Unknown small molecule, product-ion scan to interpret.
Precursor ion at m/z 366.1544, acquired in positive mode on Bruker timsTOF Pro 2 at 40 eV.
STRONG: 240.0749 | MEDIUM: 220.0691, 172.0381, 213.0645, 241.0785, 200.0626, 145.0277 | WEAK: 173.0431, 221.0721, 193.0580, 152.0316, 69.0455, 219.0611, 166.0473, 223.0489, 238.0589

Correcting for [M+H]+, the parent compound comes out at 366.1544 - 1.0073 = 365.1471 Da.
Mass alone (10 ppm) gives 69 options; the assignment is C17H18F3N5O, error +2.1 ppm, RDBE 10.
Interpretation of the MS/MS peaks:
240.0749 C11H9F3N3+, loss of C6H10N2O
213.0645 C10H8F3N2+, loss of C7H11N3O
145.0277 C7H4F3+, loss of C10H15N5O
What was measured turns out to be CCCCc1noc(CNc2cnn(-c3cccc(C(F)(F)F)c3)c2)n1, i.e. C17H18F3N5O.
